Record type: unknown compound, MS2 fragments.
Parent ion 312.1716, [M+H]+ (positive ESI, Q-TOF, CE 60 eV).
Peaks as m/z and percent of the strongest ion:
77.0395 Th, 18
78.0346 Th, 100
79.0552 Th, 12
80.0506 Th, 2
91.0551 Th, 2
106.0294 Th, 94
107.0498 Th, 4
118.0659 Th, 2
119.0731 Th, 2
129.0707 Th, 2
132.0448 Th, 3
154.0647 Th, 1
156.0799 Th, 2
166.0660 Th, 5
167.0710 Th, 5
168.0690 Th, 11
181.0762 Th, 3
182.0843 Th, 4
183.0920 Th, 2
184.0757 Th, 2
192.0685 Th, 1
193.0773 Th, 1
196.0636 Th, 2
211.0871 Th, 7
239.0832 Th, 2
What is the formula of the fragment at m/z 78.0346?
C5H4N+
Formula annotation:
C18H21N3O2
Name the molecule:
N-{4-methyl-3-[methyl(propan-2-yl)carbamoyl]phenyl}pyridine-3-carboxamide
What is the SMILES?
Cc1ccc(NC(=O)c2cccnc2)cc1C(=O)N(C)C(C)C
